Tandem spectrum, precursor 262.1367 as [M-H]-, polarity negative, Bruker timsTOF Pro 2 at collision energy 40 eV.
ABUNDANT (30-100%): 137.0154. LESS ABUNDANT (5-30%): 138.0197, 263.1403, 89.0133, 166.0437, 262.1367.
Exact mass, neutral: 263.1434
Write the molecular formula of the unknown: C14H18FN3O
Assign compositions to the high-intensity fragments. 166.0437 C7H5FN3O-, 137.0154 C6H2FN2O-, 89.0133 C5HN2-
Top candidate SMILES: O=C(Nc1ccc(F)nc1)N1CC2(CCCCC2)C1
